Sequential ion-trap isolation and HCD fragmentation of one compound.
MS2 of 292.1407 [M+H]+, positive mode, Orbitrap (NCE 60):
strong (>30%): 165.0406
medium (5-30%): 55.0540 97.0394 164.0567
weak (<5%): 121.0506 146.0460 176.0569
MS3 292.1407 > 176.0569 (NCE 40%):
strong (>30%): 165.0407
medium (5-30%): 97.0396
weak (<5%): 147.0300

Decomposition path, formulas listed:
C13H18N5O3+ -(C6H12O2)-> C7H6N5O+
Question: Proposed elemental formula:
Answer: C13H17N5O3
Question: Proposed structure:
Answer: CCC(CC)(CNC(=O)c1nc2ncccn2n1)C(=O)O
